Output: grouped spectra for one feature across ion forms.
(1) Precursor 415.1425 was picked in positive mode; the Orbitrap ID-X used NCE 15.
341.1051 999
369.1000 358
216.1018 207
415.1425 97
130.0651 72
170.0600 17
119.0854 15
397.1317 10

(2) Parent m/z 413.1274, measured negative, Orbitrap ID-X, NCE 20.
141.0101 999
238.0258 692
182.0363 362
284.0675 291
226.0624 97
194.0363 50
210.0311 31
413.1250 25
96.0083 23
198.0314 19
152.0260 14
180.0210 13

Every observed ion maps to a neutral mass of 414.1352 from 415.1425 as [M+H]+; 414.1347 from 413.1274 as [M-H]-.
Which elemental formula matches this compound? C22H23ClN2O4
For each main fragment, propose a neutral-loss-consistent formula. from the [M+H]+ precursor, 369.1000 C20H18ClN2O3+, 341.1051 C19H18ClN2O2+, 216.1018 C13H14NO2+, 130.0651 C9H8N+
Structure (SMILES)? CCOC(=O)C(Cc1c[nH]c2ccccc12)NC(=O)COc1ccc(Cl)c(C)c1
